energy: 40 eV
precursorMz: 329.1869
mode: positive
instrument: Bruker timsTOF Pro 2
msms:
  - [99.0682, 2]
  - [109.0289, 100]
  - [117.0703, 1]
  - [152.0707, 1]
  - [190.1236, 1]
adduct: [M+H]+
neutral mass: 328.1787
candidate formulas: C17H29O4P (-2.2 ppm), C19H24N2O3 (+2.8 ppm), C19H24F4 (-5.5 ppm), C19H27ClF2 (+8.2 ppm), C16H25F5O (-8.9 ppm); 37 CHNOPSFCl formulas within 10 ppm
formula: C19H24N2O3
groups: amide; tertiary amine; benzene ring; morpholine; furan
smiles: Cc1ccoc1C(=O)N(C)CC1OCCN(C)C1c1ccccc1
